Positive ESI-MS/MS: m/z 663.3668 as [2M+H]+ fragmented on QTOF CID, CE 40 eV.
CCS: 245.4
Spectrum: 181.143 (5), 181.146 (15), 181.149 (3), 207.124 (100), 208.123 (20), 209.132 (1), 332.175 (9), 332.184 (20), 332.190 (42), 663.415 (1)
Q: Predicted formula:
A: C17H22FN5O
Q: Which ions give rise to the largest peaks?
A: 207.124 C10H15N4O+
Q: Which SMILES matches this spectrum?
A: O=C(NCCc1nnc2n1CCCCC2)NCc1ccc(F)cc1
